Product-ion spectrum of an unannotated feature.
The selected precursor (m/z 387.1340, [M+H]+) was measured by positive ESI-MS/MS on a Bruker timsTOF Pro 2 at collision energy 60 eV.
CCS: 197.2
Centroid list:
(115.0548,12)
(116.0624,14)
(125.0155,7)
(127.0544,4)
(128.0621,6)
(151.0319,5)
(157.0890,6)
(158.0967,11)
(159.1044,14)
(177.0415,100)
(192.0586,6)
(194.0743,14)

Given [M+H]+, one obtains M = 387.1340 - 1.0073 = 386.1267 Da.
Mass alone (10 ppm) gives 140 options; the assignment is C18H19ClN6O2, error +2.4 ppm, RDBE 12.
MS2 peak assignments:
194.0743 C11H13ClN+, loss of C7H7N5O2
177.0415 C7H5N4O2+, loss of C11H15ClN2
159.1044 C11H13N+, loss of C7H7ClN5O2
158.0967 C11H12N+, loss of C7H8ClN5O2
125.0155 C7H6Cl+, loss of C11H14N6O2; chlorobenzyl
116.0624 C9H8+, loss of C9H12ClN6O2
115.0548 C9H7+, loss of C9H13ClN6O2
Proposed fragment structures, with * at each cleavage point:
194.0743 *C1CCN(C)C1c1ccc(Cl)cc1
177.0415 *C(=O)c1nn(C)c2c(=O)[nH]cnc12
159.1044 *c1ccc(C2C(*)CCN2C)cc1
158.0967 *c1ccc(C2C(*)CCN2C)cc1
Formula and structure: C18H19ClN6O2; CN1CCC(NC(=O)c2nn(C)c3c(=O)[nH]cnc23)C1c1ccc(Cl)cc1
